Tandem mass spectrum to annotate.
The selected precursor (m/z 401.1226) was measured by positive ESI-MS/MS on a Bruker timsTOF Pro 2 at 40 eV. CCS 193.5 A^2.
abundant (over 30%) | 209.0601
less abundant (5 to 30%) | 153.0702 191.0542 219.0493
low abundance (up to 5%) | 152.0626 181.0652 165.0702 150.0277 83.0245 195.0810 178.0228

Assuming [M+H]+, subtracting the adduct gives 401.1226 - 1.0073 = 400.1153 Da for the neutral.
Taking C20H15F3N4O2 from the 185 candidates at 10 ppm (+1.5 ppm error, RDBE 14).
Formulas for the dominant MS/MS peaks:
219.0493 C7H6F3N4O+, loss of C13H10O
209.0601 C14H9O2+, loss of C6H7F3N4
191.0542 C6H6F3N4+, loss of C14H10O2
153.0702 C12H9+, loss of C8H7F3N4O2
Final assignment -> 7-{3-methylnaphtho[1,2-b]furan-2-carbonyl}-3-(trifluoromethyl)-5H,6H,7H,8H-[1,2,4]triazolo[4,3-a]pyrazine, C20H15F3N4O2, c12ccc3ccccc3c1oc(C(=O)N1CCn3c(nnc3C(F)(F)F)C1)c2C
